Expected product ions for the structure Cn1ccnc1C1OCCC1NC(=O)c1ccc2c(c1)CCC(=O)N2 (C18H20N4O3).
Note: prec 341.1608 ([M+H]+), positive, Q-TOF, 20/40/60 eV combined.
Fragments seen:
TALL, 30-100%: 174.0561, 341.1617
MEDIUM, 5-30%: 91.0548, 118.0656, 146.0606, 150.1033, 151.0873
SHORT, 0-5%: 104.0500, 117.0580, 123.0923, 168.1138, 323.1512
Collision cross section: 187.1
